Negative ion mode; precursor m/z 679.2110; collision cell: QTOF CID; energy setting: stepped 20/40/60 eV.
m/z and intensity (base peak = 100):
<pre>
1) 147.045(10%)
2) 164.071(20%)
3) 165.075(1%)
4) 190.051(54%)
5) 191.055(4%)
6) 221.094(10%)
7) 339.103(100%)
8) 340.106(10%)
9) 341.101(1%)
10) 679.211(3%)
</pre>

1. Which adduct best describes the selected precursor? [2M-H]-
2. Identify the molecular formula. C15H20N2O5S
3. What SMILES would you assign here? CN(C(=O)NC(Cc1ccccc1)C(=O)O)C1CCS(=O)(=O)C1
